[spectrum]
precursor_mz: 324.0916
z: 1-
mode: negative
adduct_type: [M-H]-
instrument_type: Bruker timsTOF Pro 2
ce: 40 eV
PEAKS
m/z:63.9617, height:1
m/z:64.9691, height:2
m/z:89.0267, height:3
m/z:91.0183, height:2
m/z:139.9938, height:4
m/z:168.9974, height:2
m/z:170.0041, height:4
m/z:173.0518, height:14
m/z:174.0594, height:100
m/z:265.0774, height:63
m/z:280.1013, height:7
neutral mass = 325.0984
precursor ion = C15H18NO5S-
fragments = 280.1013 C14H18NO3S-, 265.0774 C13H15NO3S-, 174.0594 C7H12NO2S-, 173.0518 C7H11NO2S-, 139.9938 C6H4O2S-
neutral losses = CO2 (carbon dioxide) to 280.1013
formula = C15H19NO5S
rdbe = 7
groups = carboxylic acid; methoxy; sulfonamide; benzene ring
smiles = c1(C(=O)O)ccc(S(=O)(=O)NC2CCCC3CC32)c(OC)c1
name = rac-4-{[(1R,6S)-bicyclo[4.1.0]heptan-2-yl]sulfamoyl}-3-methoxybenzoic acid
